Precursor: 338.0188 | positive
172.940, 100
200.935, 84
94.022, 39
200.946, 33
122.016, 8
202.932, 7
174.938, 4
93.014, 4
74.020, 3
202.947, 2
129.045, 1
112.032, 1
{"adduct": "[M+H]+", "formula": "C15H13BrFNO2", "precursor_ion": "C15H14BrFNO2+", "fragments": "200.935 C7H3BrFO+, 172.940 C6H3BrF+, 94.022 C6H3F+", "smiles": "O=C(Nc1ccc(CCO)cc1)c1c(F)cccc1Br", "instrument": "Bruker timsTOF Pro 2", "collision_energy": "60 eV", "ccs": "168.1"}
